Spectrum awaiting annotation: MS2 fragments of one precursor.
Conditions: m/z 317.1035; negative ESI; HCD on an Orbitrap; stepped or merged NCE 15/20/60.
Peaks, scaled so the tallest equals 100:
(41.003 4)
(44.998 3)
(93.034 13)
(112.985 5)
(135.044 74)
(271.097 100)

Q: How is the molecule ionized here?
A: [M+HCOO]-
Q: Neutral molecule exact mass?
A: 272.1049
Q: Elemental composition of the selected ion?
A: C17H17O6-
Q: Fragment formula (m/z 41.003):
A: C2HO-
Q: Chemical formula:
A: C16H16O4
Q: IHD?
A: 9
Q: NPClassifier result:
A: Shikimates and Phenylpropanoids > Flavonoids
Q: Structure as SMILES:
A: COc1cc(O)ccc1CCC(=O)c1ccc(O)cc1
Q: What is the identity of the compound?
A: Loureirin C
Q: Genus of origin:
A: Dracaena
